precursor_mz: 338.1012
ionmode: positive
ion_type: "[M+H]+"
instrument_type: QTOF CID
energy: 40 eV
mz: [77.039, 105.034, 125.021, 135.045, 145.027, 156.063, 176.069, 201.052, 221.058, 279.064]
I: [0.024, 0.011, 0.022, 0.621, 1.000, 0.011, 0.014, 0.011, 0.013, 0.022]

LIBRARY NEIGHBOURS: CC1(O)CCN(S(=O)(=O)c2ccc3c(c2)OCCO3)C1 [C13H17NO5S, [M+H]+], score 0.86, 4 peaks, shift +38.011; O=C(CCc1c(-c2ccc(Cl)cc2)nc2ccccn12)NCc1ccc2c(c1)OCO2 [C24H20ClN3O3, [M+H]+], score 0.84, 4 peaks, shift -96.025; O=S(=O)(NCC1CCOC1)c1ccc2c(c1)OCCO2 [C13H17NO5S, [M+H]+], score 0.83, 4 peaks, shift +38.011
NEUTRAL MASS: 337.0926
FORMULA: C17H14F3NO3
RDBE: 10
SMILES: CN(Cc1cc(F)c(F)c(F)c1)C(=O)Cc1ccc2c(c1)OCO2
NAME: 2-(1,3-dioxaindan-5-yl)-N-methyl-N-[(3,4,5-trifluorophenyl)methyl]acetamide
